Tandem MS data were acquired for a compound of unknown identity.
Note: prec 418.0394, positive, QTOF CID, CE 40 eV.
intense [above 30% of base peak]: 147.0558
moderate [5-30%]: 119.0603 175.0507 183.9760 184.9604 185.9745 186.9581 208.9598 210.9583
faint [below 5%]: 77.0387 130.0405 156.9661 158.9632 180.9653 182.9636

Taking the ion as [M+H]+, the neutral mass is 418.0394 - 1.0073 = 417.0321 Da.
Elemental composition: C18H16BrN3O4, -0.7 ppm, RDBE 12.
Interpretation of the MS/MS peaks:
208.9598 C9H6BrO+, loss of C9H11N3O3
183.9760 C7H7BrN+, loss of C11H10N2O4
175.0507 C9H7N2O2+, loss of C9H10BrNO2
156.9661 C6H6Br+, loss of C12H11N3O4
147.0558 C8H7N2O+, loss of C10H10BrNO3
119.0603 C7H7N2+, loss of C11H10BrNO4
Rough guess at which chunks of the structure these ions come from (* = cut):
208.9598 *C(=O)CC(*)c1ccc(Br)cc1
183.9760 *NC(*)c1ccc(Br)cc1
175.0507 *C(=O)Cn1c(=O)[nH]c2ccccc21
156.9661 *c1ccc(Br)cc1
Matched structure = 3-(4-bromophenyl)-3-[2-(2-oxo-2,3-dihydro-1H-1,3-benzodiazol-1-yl)acetamido]propanoic acid, C18H16BrN3O4, O=C(O)CC(NC(=O)Cn1c(=O)[nH]c2ccccc21)c1ccc(Br)cc1
